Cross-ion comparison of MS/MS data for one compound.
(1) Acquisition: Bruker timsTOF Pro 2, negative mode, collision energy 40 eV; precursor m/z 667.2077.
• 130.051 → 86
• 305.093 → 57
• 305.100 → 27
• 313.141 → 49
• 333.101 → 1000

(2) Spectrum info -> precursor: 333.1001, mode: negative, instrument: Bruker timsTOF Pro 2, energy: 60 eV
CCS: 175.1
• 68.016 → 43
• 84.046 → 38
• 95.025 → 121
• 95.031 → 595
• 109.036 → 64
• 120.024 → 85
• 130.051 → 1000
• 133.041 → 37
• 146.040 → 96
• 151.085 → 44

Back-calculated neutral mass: 334.1075 from 667.2077 as [2M-H]-; 334.1074 from 333.1001 as [M-H]-.
1. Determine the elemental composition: C15H15FN4O4
2. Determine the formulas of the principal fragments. from the [M-H]- precursor, 130.051 C5H8NO3-, 95.031 C6H4F-, 95.025 C4H3N2O-, 84.046 C4H6NO-
3. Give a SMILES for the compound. O=C(O)C1CN(C(=O)c2cn(Cc3cccc(F)c3)nn2)CCO1
